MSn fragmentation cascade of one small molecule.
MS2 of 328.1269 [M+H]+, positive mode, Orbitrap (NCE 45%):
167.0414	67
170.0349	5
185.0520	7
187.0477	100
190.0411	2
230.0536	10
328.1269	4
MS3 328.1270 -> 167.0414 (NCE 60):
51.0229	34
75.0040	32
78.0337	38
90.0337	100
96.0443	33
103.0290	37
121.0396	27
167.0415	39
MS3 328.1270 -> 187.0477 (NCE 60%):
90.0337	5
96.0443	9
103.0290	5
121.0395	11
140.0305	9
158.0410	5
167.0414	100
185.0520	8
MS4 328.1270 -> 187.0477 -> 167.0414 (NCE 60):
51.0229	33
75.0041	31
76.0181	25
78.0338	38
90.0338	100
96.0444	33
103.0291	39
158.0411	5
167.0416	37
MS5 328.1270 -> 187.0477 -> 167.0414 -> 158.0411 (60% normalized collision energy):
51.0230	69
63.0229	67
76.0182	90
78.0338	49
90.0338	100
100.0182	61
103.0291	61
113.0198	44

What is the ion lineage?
C15H17F3N3O2+ -(C7H12FNO2)-> C8H5F2N2+
C15H17F3N3O2+ -(C7H11NO2)-> C8H6F3N2+ -(FH)-> C8H5F2N2+
Q: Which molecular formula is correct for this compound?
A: C15H16F3N3O2
Q: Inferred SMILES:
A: C1CC(NC(=O)c2c(C(F)(F)F)nc3ccccn23)CCC1O
